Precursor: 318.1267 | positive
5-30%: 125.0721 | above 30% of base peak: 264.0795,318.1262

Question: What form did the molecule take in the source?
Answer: [M+H]+
Question: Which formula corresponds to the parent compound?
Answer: C16H19N3O2S
Question: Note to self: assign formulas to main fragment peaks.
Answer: 264.0795 C12H14N3O2S+, 125.0721 C6H9N2O+
Question: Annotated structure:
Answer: Cc1nc(CC(=O)NCc2ccnc(OCC3CC3)c2)cs1
Question: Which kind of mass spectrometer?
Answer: Bruker timsTOF Pro 2
Question: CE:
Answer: 20 eV
Question: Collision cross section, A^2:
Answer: 169.2
